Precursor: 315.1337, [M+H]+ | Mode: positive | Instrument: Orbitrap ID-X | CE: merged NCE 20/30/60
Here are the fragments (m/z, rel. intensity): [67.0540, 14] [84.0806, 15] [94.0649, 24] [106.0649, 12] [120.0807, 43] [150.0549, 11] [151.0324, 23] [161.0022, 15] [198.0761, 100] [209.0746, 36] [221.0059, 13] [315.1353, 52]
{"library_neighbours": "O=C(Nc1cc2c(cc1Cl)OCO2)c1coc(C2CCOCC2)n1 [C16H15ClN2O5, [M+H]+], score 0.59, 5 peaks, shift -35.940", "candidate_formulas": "C17H18N2O4 (-0.7 ppm), C12H21F3N2O2S (-3.7 ppm), C11H27N2O2PS2 (+4.0 ppm), C14H19FN2O5 (-4.4 ppm); 24 CHNOPSFCl formulas within 5 ppm", "formula": "C17H18N2O4", "fragments": "120.0807 C8H10N+; 94.0649 C6H8N+; 67.0540 C5H7+", "smiles": "O=C(Nc1ccc2c(c1)COC2)c1coc(C2CCOCC2)n1"}
